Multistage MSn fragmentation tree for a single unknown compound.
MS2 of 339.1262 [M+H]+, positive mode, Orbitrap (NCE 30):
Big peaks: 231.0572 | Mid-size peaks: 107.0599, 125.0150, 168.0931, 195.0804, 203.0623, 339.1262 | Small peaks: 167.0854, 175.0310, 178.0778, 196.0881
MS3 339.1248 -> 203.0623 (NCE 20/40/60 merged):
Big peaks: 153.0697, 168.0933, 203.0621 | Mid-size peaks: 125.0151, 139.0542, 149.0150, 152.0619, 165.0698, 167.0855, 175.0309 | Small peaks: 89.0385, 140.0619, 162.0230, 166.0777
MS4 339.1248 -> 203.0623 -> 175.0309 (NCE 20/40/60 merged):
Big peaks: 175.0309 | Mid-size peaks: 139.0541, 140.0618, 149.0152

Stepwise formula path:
C20H20ClN2O+ -(C7H8N2O)-> C13H12Cl+ -(C2H4)-> C11H8Cl+
Elemental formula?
C20H19ClN2O
Please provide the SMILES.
Clc1ccc(COc2cccc(CNCc3ccccn3)c2)cc1
